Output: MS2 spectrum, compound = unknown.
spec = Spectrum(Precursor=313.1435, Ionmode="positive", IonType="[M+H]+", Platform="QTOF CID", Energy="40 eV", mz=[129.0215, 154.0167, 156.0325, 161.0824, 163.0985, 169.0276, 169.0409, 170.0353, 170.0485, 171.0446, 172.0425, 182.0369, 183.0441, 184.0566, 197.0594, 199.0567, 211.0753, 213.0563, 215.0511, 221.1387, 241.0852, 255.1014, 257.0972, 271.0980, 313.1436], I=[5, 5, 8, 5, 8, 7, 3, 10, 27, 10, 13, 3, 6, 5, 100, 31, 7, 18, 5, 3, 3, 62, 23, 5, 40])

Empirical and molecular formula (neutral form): C14H21ClN4O2
Present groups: aniline nitrogen, morpholine, pyrimidine, aryl chloride
Output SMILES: CC1COCCN1c1ncc(Cl)c(N2CCOCC2C)n1
